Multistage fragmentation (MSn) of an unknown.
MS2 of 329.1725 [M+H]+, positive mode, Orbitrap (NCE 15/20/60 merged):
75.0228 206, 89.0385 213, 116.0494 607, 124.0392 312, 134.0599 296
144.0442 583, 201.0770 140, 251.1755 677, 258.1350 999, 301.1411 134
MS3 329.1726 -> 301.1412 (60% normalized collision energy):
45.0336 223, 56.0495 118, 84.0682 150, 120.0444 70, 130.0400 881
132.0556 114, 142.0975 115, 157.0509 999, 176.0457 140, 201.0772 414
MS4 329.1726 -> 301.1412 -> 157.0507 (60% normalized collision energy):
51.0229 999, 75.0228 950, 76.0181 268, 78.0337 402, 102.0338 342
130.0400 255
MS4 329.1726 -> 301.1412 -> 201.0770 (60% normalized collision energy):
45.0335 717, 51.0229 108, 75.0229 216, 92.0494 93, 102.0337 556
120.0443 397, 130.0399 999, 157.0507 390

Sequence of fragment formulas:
C16H21N6O2+ -(C2H4)-> C14H17N6O2+ -(C6H12N2O2)-> C8H5N4+
C16H21N6O2+ -(C2H4)-> C14H17N6O2+ -(C4H8N2O)-> C10H9N4O+
1. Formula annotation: C16H20N6O2
2. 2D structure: CCNC(=O)N1CCN(C(=O)c2cccc(-n3ccnn3)c2)CC1
